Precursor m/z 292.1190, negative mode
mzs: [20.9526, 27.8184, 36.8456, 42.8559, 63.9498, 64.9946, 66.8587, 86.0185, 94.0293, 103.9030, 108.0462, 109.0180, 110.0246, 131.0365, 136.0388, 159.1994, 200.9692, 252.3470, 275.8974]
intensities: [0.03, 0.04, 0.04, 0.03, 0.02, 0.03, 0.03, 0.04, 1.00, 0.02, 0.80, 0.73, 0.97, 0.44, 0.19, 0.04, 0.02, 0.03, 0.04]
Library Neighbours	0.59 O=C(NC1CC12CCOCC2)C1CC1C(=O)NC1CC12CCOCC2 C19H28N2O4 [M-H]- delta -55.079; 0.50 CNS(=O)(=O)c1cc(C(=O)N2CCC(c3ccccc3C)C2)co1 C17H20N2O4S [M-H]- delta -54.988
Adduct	[M-H]-
Neutral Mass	293.1263
Formula	C15H19NO5
Precursor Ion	C15H18NO5-
Smiles	CCOC1CC(NC(=O)c2ccc(C(=O)O)o2)C12CCC2
Instrument	Bruker timsTOF Pro 2
Collision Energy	60 eV
Ccs	178.7
